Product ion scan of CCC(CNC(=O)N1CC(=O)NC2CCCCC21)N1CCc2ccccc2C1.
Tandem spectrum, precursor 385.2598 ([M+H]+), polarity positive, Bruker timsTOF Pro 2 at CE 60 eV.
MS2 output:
+++ > 30 %: m/z 81.0711 [C6H9+] / 98.0975 [C6H12N+] / 101.0356 [C3H5N2O2+] / 153.1029 [C8H13N2O+]
++ 5–30 %: m/z 79.0552 [C6H7+] / 96.0815 [C6H10N+] / 110.0973 [C7H12N+] / 127.0874 [C6H11N2O+] / 127.1238 [C7H15N2+] / 134.0973 [C9H12N+] / 155.1183 [C8H15N2O+] / 181.0976 [C9H13N2O2+]
+ ≤ 5 %: m/z 117.0706 [C9H9+] / 138.0919 [C8H12NO+] / 146.0973 [C10H12N+] / 252.1713 [C13H22N3O2+]
